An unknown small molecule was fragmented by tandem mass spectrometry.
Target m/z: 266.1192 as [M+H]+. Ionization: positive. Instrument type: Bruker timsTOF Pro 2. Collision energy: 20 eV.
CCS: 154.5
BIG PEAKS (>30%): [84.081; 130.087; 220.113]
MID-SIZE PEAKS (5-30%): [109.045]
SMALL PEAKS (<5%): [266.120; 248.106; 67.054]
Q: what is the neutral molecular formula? C14H16FNO3
Write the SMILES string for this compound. O=C(Cc1cccc(F)c1)NC1(C(=O)O)CCCC1
